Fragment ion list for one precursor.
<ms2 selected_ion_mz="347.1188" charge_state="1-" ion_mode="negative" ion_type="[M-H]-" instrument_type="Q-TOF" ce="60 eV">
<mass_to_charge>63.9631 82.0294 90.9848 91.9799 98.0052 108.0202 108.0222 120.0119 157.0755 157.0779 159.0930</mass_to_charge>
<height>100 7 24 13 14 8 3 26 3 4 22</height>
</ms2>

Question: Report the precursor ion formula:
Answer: C16H19N4O3S-
Question: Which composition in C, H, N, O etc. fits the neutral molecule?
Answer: C16H20N4O3S
Question: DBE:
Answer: 9
Question: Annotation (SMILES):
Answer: Cc1ccc(-n2cc(NC(=O)CN3CCCS3(=O)=O)cn2)c(C)c1
